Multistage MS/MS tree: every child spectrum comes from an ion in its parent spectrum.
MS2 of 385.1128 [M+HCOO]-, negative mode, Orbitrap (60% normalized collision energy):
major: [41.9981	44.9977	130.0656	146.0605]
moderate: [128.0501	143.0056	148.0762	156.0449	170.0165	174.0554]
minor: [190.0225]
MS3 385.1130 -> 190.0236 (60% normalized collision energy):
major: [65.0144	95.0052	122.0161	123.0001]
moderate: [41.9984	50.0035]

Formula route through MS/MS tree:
C16H16F3N4O4- -(C10H13NO3)-> C6H3F3N3O-
Question: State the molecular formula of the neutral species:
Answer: C15H15F3N4O2
Question: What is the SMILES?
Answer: O=C(Nc1cnn(CC(F)(F)F)c1)NC1c2ccccc2CC1O
